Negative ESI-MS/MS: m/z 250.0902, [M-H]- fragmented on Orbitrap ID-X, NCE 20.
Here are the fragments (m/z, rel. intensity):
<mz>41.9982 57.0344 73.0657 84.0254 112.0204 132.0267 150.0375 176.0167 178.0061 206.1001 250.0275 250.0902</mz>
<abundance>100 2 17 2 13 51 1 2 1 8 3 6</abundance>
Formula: C10H15F2NO4
Groups: carboxylic acid, carbamate
Smiles: CC(C)(C)OC(=O)NCC1C(C(=O)O)C1(F)F
